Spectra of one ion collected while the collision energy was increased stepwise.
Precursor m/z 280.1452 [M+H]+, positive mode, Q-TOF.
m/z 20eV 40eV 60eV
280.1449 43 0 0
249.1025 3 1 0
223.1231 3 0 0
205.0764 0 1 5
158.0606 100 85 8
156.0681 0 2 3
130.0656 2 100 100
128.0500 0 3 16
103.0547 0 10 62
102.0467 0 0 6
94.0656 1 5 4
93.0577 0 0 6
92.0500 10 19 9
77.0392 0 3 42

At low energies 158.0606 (C10H8NO+) dominates the spectrum; 130.0656 (C9H8N+) does so at high energies.
Question: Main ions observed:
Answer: 158.0606 C10H8NO+, 130.0656 C9H8N+, 128.0500 C9H6N+, 92.0500 C6H6N+, 77.0392 C6H5+
Question: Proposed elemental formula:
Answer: C17H17N3O
Question: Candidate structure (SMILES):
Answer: c1(CN(C)C(=O)c2cccc3c2ccn3C)cccnc1
